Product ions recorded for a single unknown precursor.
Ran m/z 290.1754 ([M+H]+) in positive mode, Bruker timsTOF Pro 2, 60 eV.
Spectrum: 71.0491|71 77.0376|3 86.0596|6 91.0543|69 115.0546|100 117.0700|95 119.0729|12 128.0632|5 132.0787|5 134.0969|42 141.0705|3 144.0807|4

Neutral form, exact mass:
289.1678
What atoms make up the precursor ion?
C17H24NO3+
Top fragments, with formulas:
134.0969 C9H12N+; 128.0632 C10H8+; 119.0729 C8H9N+; 117.0700 C9H9+; 115.0546 C9H7+; 91.0543 C7H7+; 86.0596 C4H8NO+; 71.0491 C4H7O+
For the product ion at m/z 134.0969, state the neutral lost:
C8H12O3
Key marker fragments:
91.0543 = benzyl/tropylium; 77.0376 = phenyl
State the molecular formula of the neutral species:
C17H23NO3
Candidate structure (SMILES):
CC1COC(c2ccccc2)C(C)N1C(=O)C1CCCO1
